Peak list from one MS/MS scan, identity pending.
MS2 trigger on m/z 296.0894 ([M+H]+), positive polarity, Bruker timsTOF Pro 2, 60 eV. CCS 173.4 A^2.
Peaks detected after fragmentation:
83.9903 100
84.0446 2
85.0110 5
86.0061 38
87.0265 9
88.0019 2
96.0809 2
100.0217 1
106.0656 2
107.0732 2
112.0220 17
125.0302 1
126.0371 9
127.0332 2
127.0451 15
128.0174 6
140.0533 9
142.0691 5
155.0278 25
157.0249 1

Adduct [M+H]+ -> M = 296.0894 - 1.0073 = 295.0821 Da
Mass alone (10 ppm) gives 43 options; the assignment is C13H17N3OS2, error +2.8 ppm, RDBE 7.
Explaining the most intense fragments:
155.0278 C6H7N2OS+, loss of C7H11NS
127.0451 C6H9NS+, loss of C7H9N2OS
112.0220 C5H6NS+, loss of C8H12N2OS
86.0061 C3H4NS+, loss of C10H14N2OS
83.9903 C3H2NS+, loss of C10H16N2OS
Fragment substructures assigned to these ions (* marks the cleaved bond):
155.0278 *C(=O)Nc1nc(C)c(C)s1
112.0220 *c1nc(C)c(C)s1
86.0061 *c1cnc(*)s1
83.9903 *c1cnc(*)s1
Hence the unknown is s1c(NC(=O)c2cnc(C(C)(C)C)s2)nc(C)c1C, corresponding to C13H17N3OS2.
